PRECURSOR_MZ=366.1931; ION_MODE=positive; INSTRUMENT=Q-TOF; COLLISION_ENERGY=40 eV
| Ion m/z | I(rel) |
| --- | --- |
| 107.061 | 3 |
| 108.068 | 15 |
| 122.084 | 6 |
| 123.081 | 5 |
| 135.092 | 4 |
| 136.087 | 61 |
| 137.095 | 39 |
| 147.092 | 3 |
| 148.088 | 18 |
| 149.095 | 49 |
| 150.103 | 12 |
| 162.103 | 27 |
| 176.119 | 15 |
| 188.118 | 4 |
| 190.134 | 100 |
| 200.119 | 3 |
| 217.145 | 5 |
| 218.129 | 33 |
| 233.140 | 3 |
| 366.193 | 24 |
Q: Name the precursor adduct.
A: [M+H]+
Q: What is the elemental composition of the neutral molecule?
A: C20H23N5O2
Q: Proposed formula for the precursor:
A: C20H24N5O2+
Q: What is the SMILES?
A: COc1ccccc1-c1noc(C2CCN(c3cc(C)nc(C)n3)CC2)n1
Q: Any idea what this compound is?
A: 4-{4-[3-(2-methoxyphenyl)-1,2,4-oxadiazol-5-yl]piperidin-1-yl}-2,6-dimethylpyrimidine
